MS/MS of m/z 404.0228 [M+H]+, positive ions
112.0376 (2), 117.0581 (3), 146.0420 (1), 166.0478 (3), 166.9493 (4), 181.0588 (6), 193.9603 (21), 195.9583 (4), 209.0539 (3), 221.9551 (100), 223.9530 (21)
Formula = C15H13BrF3N3O2
Groups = amide, lactam, benzene ring, indole, trifluoromethyl, aryl bromide
Smiles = O=C(NC1CCN(CC(F)(F)F)C1=O)c1[nH]c2ccccc2c1Br
Name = 3-bromo-N-[2-oxo-1-(2,2,2-trifluoroethyl)pyrrolidin-3-yl]-1H-indole-2-carboxamide
Instrument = Bruker timsTOF Pro 2
Collision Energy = 40 eV
Ccs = 177.7
